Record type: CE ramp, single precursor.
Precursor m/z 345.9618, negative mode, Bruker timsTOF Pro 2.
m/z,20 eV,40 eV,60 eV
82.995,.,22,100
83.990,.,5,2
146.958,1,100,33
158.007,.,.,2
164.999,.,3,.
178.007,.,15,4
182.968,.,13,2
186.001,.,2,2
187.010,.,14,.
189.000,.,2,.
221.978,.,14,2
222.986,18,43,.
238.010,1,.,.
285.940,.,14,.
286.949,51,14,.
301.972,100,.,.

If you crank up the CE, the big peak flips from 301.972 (C11H9ClNO3S2-) to 82.995 (C4H3S-).
adduct: [M-H]-
formula: C12H10ClNO5S2
smiles: COc1ccc(Cl)c(C(=O)O)c1NS(=O)(=O)c1ccsc1
name: 6-chloro-3-methoxy-2-(thiophene-3-sulfonamido)benzoic acid
